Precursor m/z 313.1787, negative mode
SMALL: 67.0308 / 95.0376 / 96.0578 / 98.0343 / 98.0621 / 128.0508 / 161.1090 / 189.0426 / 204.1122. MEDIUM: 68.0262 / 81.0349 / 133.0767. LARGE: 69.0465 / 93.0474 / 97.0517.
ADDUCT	[M-H]-
NEUTRAL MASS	314.1855
CANDIDATE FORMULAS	C16H22N6O (+1.5 ppm), C15H26F4O2 (-2.9 ppm), C10H24F2N6O3 (-5.8 ppm), C18H28F2S (-6.4 ppm), C20H26O3 (-7.1 ppm); 22 CHNOPSFCl formulas within 10 ppm
FORMULA	C16H22N6O
SMILES	CCn1ncnc1CNC(=O)C1CN(c2ccccn2)CC1C
INSTRUMENT	Bruker timsTOF Pro 2
COLLISION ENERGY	60 eV
CCS	179.8
